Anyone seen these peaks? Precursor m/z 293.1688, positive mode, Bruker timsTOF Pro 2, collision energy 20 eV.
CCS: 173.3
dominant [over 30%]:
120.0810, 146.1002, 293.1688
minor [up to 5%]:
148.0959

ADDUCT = [M+H]+
CANDIDATE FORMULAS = C16H24N2OS (+2.0 ppm), C13H22F6 (-3.6 ppm), C12H24N2O6 (-6.5 ppm), C8H20F4N6O (-6.7 ppm); 19 CHNOPSFCl formulas within 10 ppm
FORMULA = C16H24N2OS
PRECURSOR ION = C16H25N2OS+
FRAGMENTS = 146.1002 C7H16NS+; 120.0810 C8H10N+
DIAGNOSTIC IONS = 120.0810 = phenylalanine immonium
SMILES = CC(C)C1CN(C(=O)C(N)Cc2ccccc2)CCS1
NAME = 2-amino-3-phenyl-1-[2-(propan-2-yl)thiomorpholin-4-yl]propan-1-one
